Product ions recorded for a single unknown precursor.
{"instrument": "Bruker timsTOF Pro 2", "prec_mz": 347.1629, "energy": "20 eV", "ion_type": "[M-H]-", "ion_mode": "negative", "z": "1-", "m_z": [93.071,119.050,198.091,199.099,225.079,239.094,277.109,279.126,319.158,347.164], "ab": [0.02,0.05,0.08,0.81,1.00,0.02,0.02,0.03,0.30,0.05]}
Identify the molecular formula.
C19H20N6O
Structure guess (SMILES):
C#CCCC1(CCC(=O)Nc2cccc(-c3nc(C4CC4)n[nH]3)c2)N=N1
